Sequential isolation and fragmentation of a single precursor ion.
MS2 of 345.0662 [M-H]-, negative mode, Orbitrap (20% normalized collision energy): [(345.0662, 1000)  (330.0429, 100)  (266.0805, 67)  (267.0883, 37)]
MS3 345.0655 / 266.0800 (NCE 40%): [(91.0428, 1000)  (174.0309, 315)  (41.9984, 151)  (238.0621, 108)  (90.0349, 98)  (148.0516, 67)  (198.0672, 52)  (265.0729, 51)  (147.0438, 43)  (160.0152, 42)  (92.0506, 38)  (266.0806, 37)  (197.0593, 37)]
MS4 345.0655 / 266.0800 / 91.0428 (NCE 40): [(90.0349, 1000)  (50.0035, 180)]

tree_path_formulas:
C15H13N4O4S-, minus CH3O2S gives C14H10N4O2-, minus C8H5N3O2 gives C6H5N-
Question: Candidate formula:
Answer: C15H14N4O4S
Question: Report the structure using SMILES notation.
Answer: Cc1noc2ncc(NC(=O)c3cccc(NS(C)(=O)=O)c3)cc12
